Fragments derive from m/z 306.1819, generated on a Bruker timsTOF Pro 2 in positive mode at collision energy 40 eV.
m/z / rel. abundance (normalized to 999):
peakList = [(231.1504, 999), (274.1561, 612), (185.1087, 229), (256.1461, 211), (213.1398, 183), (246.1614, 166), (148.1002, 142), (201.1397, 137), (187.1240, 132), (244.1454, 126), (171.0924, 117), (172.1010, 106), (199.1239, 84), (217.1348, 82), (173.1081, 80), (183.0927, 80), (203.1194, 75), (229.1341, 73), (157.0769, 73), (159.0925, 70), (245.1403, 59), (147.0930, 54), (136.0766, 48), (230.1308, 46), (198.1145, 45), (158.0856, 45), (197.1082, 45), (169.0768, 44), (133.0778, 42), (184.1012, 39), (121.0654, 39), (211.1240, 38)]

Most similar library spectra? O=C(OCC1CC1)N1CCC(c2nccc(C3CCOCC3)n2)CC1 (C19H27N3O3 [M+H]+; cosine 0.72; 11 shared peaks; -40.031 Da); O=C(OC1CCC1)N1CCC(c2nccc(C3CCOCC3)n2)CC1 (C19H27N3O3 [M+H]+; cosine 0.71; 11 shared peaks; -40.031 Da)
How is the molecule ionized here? [M+H]+
Which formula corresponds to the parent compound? C16H23N3O3
Major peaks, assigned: 274.1561 C15H20N3O2+, 256.1461 C15H18N3O+, 246.1614 C14H20N3O+, 231.1504 C14H19N2O+, 213.1398 C14H17N2+, 201.1397 C13H17N2+, 185.1087 C12H13N2+, 148.1002 C9H12N2+
Name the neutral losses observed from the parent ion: CH4O (methanol) to 274.1561
Sum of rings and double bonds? 7
Report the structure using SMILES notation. COC(=O)N1CCC(c2nccc(C3CCOCC3)n2)CC1
What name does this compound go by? methyl 4-[4-(oxan-4-yl)pyrimidin-2-yl]piperidine-1-carboxylate
